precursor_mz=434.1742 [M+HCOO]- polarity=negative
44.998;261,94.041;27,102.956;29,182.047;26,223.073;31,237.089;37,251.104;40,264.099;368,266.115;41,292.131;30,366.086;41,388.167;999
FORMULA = C21H20FN7
FRAGMENTS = 388.167 C21H19FN7-; 266.115 C13H12N7-; 264.099 C13H10N7-
NEUTRAL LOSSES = CH2O2 (formic acid from the adduct) to 388.167
RDBE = 15
SMILES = CC(Nc1cc(-c2cnn(C)c2)cc(Nc2cnccn2)n1)c1ccc(F)cc1
NAME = ilginatinib
INSTRUMENT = Orbitrap ID-X, MSn scans merged into one pseudo-MS2
COLLISION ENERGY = NCE 15/20/40/60 merged
